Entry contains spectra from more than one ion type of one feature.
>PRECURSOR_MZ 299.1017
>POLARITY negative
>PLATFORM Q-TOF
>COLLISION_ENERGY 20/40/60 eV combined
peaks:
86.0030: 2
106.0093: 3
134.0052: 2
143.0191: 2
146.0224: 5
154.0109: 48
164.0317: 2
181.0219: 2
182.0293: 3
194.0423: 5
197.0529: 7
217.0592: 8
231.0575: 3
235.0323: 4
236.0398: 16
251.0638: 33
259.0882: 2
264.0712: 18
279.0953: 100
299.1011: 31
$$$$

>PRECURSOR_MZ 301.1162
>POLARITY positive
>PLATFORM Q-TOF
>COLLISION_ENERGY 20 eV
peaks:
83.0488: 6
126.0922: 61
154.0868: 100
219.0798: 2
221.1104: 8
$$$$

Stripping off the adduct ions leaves 300.1090 from 299.1017 as [M-H]-; 300.1089 from 301.1162 as [M+H]+.
Formula	C14H15F3N2O2
Fragments	from the [M-H]- precursor, 279.0953 C14H13F2N2O2-, 264.0712 C13H10F2N2O2-, 251.0638 C12H9F2N2O2-, 236.0398 C11H6F2N2O2-, 154.0109 C7H2F2NO-
Smiles	CN(CC(=O)Nc1ccc(F)c(F)c1F)C(=O)C1CCC1
Name	2-(1-cyclobutyl-N-methylformamido)-N-(2,3,4-trifluorophenyl)acetamide
